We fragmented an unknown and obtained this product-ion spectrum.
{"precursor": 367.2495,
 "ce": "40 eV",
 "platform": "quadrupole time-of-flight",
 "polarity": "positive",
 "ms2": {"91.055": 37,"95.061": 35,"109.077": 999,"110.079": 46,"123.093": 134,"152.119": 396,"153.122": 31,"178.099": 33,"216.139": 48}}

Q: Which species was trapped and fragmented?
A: [M+H]+
Q: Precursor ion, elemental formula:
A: C22H31N4O+
Q: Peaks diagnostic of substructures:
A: 91.055 = benzyl/tropylium
Q: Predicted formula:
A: C22H30N4O
Q: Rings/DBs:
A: 10
Q: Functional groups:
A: urea, benzene ring, pyrazole
Q: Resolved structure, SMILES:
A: Cn1ncc2c1CCCN(C(=O)NCC1CCCCC1c1ccccc1)C2
